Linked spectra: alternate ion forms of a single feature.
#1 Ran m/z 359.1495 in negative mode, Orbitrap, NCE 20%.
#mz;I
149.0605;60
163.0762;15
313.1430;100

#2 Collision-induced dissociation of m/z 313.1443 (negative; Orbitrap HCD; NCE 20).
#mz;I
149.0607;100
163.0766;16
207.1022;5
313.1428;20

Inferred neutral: 314.1513 from 359.1495 as [M+HCOO]-; 314.1516 from 313.1443 as [M-H]-
Composition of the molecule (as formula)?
C19H22O4
Interpreted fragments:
from the [M-H]- precursor, 207.1022 C12H15O3-, 163.0766 C10H11O2-, 149.0607 C9H9O2-
Any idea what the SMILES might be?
O=C(CCc1ccc(O)cc1)CC(O)CCc1ccc(O)cc1
Structure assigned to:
Platyphyllonol
Family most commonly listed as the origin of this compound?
Betulaceae
